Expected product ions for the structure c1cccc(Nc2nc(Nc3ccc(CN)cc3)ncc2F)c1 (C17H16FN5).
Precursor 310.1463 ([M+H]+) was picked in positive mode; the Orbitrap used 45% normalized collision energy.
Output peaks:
94.0651 5 C6H8N+
106.0651 3 C7H8N+
163.0667 11
188.0620 5 C10H7FN3+
236.0747 5
251.0980 9
264.0933 19 C16H11FN3+
281.1200 100 C16H14FN4+
293.1199 88 C17H14FN4+
